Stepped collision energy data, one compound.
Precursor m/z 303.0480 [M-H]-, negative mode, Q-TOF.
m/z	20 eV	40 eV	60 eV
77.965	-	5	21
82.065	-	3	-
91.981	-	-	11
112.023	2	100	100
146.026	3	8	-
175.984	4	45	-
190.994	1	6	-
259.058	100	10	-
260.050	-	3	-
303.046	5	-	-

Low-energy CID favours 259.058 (C10H15N2O2S2-), whereas high-energy CID favours 112.023 (C5H6NS-).
- Annotated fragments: 259.058 C10H15N2O2S2-; 175.984 C5H6NO2S2-; 112.023 C5H6NS-; 91.981 CH2NO2S-; 77.965 NO2S-
- Give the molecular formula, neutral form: C11H16N2O4S2
- Candidate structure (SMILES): CCc1ncc(S(=O)(=O)N2CC(C)C(C(=O)O)C2)s1
